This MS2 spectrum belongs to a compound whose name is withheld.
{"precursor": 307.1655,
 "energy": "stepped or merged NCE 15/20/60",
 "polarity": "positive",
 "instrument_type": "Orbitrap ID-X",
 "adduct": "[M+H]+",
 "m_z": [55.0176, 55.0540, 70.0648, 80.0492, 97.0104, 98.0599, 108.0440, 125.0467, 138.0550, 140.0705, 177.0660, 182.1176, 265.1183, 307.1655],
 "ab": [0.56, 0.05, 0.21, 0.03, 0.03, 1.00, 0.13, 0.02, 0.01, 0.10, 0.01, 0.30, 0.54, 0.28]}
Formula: C16H22N2O4
Rdbe: 7
Smiles: COc1cc(NC(=O)C2CCCC(=O)N2)ccc1OC(C)C
